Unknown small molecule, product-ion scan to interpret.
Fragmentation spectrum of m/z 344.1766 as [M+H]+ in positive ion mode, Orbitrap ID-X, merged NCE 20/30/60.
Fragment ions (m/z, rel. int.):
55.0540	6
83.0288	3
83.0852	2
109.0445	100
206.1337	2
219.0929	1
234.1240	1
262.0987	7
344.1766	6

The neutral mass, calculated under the [M+H]+ assumption, is 344.1766 - 1.0073 = 343.1693 Da.
Accurate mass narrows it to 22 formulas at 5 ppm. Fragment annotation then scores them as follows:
C19H22FN3O2 -0.8 ppm, 100%
C14H23ClFN7 +1.7 ppm, 100%
C12H22FN9S -2.8 ppm, 98%
Fragment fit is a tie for C19H22FN3O2 and C14H23ClFN7. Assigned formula C19H22FN3O2 (-0.8 ppm, RDBE 10).
MS2 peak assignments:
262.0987 C13H13FN3O2+, loss of C6H10
109.0445 C7H6F+, loss of C12H17N3O2; fluorobenzyl
55.0540 C4H7+, loss of C15H16FN3O2
Substructure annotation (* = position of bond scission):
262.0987 *N(Cc1ccccc1F)C(=O)c1ccc(=O)n(C)n1
109.0445 *Cc1ccccc1F
Compound: Cn1nc(C(=O)N(Cc2ccccc2F)C2CCCCC2)ccc1=O; Formula: C19H22FN3O2
